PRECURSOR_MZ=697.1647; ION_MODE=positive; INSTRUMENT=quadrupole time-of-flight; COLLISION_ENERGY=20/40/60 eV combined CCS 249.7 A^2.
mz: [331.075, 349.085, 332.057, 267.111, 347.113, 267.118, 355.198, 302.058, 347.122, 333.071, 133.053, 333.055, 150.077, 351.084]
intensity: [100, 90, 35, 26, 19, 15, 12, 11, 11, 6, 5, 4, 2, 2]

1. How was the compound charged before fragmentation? [2M+H]+
2. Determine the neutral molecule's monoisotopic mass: 348.0780
3. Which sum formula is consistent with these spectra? C16H16N2O5S
4. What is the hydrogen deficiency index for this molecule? 10
5. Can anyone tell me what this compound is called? 4-[(4-carbamoylphenyl)(methyl)sulfamoyl]-3-methylbenzoic acid
6. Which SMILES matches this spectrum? Cc1cc(C(=O)O)ccc1S(=O)(=O)N(C)c1ccc(C(N)=O)cc1
